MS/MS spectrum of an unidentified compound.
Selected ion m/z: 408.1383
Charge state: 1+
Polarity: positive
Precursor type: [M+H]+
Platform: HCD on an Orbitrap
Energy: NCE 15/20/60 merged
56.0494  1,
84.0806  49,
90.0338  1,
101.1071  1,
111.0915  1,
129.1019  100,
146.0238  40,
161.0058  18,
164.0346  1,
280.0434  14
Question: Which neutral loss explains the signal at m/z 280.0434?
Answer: C6H12N2O
Question: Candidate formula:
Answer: C22H21N3O3S
Question: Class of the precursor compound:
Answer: 1-benzothiophenes
Question: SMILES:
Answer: c12ccccc1cc(C(=O)Nc1ccccc1C(=O)NC1CCCCNC1=O)s2
Question: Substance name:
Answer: ANA-12
